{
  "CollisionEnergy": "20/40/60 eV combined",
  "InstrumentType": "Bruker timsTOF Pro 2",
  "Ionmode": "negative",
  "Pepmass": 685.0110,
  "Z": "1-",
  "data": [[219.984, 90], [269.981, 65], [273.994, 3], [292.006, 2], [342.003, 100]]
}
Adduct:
[2M-H]-
Neutral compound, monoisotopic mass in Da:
343.0093
Which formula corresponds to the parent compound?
C11H12ClF2NO5S
Exercise: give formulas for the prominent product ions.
219.984 C7H7ClNO3S-
Q: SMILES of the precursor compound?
CN(CCC(=O)O)S(=O)(=O)c1cc(Cl)ccc1OC(F)F
